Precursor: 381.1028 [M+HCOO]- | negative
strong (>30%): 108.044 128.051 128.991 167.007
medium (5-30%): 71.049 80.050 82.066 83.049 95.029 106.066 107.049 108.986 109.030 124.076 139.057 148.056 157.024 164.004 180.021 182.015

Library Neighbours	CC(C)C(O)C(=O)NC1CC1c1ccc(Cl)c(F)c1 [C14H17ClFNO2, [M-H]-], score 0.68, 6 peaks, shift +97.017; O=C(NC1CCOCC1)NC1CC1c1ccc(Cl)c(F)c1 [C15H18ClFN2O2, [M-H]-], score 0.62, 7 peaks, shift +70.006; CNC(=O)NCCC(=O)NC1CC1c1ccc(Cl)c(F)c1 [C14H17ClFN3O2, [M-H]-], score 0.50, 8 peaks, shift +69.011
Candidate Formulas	C17H18ClFN2O2 (+1.5 ppm), C10H15ClF2N8O (+6.1 ppm), C13H24Cl2F2O3 (-7.3 ppm); 80 CHNOPSFCl formulas within 10 ppm
Formula	C17H18ClFN2O2
Fragments	167.007 C9H5ClF-, 128.991 C6H3ClF-, 128.051 C9H6N-
Rdbe	9
Smiles	Cc1noc(C)c1CCC(=O)NC1CC1c1ccc(Cl)c(F)c1
Instrument	Bruker timsTOF Pro 2
Collision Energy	60 eV
Ccs	192.0
